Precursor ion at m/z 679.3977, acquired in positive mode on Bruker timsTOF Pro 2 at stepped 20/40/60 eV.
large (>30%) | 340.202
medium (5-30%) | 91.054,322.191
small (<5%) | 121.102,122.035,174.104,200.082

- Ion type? [2M+H]+
- Neutral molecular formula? C20H25N3O2
- Annotated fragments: 340.202 C20H26N3O2+, 322.191 C20H24N3O+, 174.104 C10H12N3+, 91.054 C7H7+
- Proposed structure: O=C(Nc1cnn(Cc2ccccc2)c1)C1CC2CC(O)CC(C2)C1
